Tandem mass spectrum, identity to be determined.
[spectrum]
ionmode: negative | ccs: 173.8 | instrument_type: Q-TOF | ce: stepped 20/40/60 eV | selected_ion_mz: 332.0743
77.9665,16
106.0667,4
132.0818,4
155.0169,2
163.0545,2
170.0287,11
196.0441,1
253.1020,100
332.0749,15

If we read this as [M-H]-, the neutral should be 332.0743 + 1.0073 = 333.0816 Da.
Formula: C12H19N3O4S2, -0.4 ppm, RDBE 5 (one of 77 candidates at 10 ppm).
Proposed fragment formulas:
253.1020 C12H17N2O2S-, loss of HNO2S
170.0287 C7H8NO2S-, loss of C5H10N2O2S
77.9665 NO2S-, loss of C12H18N2O2S
The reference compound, C1CN(S(N)(=O)=O)CCC1NS(=O)(=O)c1ccc(C)cc1, has the formula C12H19N3O4S2.
